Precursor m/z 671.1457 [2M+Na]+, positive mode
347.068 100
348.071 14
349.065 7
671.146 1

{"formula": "C14H14ClFN4O2", "rdbe": "9", "instrument": "Bruker timsTOF Pro 2", "collision_energy": "20 eV", "ccs": "249.7"}
